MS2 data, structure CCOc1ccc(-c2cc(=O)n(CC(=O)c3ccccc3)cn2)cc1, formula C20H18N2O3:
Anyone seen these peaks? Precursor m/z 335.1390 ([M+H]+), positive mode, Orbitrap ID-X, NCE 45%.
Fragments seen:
MZ,Abund [%]
91.054,19
105.033,8
118.065,3
119.049,28
134.060,4
139.050,4
146.060,3
147.080,15
148.076,3
149.060,12
162.055,21
189.066,3
190.086,100
202.086,10
217.097,4
335.139,17
